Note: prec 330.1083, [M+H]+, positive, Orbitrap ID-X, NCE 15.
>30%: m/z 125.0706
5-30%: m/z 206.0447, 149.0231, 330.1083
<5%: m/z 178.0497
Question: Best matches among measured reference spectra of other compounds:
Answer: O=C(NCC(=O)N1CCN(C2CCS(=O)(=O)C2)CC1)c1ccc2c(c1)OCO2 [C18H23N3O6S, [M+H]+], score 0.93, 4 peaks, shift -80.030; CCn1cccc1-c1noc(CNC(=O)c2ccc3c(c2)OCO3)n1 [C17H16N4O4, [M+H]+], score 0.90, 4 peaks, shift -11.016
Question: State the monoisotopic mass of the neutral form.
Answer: 329.1012
Question: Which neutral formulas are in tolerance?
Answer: C14H17F2N3O2S (+0.2 ppm), C16H15N3O5 (-0.4 ppm), C10H16N7O4P (+2.7 ppm), C10H21Cl2N5O3 (-3.4 ppm); 28 CHNOPSFCl formulas within 5 ppm
Question: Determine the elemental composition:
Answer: C16H15N3O5
Question: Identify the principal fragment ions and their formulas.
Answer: 206.0447 C10H8NO4+; 149.0231 C8H5O3+; 125.0706 C6H9N2O+
Question: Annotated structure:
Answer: C(=O)(CNC(=O)c1ccc2c(c1)OCO2)NN=C(C)c1ccco1
